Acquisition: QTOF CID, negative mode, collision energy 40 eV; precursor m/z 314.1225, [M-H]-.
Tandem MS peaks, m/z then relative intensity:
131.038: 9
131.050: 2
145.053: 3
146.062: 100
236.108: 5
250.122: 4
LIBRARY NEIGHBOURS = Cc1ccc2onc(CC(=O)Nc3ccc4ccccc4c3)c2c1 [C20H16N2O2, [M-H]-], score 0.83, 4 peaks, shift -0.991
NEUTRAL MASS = 315.1293
FORMULA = C18H21NO2S
FRAGMENTS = 250.122 C17H16NO-, 236.108 C16H14NO-, 146.062 C9H8NO-, 131.038 C8H5NO-
SMILES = c1cc(CC(=O)Nc2cccc(CS(C)=O)c2C)ccc1C
NAME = N-[3-(methanesulfinylmethyl)-2-methylphenyl]-2-(4-methylphenyl)acetamide
